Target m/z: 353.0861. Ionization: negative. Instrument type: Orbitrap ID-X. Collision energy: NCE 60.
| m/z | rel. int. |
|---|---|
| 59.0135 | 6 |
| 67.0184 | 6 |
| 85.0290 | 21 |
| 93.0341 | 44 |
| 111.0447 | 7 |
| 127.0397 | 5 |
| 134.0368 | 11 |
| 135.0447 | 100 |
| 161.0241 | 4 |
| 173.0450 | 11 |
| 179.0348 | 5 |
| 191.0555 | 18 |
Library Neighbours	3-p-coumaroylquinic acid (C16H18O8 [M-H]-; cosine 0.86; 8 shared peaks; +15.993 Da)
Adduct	[M-H]-
Candidate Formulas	C9H14F3N8O2P (+1.2 ppm), C12H22N2O6S2 (+4.1 ppm), C10H11FN10O4 (-4.2 ppm), C16H18O9 (-4.8 ppm); 61 CHNOPSFCl formulas within 5 ppm
Formula	C16H18O9
Precursor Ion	C16H17O9-
Fragments	191.0555 C7H11O6-; 173.0450 C7H9O5-; 135.0447 C8H7O2-; 93.0341 C6H5O-; 85.0290 C4H5O2-
Neutral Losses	C9H6O3 (a caffeoyl unit) to 191.0555
Name	Cryptochlorogenic acid
Smiles	O=C(C=Cc1ccc(O)c(O)c1)OC1C(O)CC(O)(C(=O)O)CC1O
Reported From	Prunus domestica, Morus alba and 24 more
